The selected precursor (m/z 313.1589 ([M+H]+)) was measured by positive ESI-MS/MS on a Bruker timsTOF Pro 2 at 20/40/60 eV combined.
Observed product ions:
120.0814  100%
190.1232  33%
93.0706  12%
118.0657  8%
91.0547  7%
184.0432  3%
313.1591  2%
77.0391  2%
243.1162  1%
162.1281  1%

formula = C15H24N2O3S
smiles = CC(C)NS(=O)(=O)Cc1ccccc1CNC(=O)C(C)C
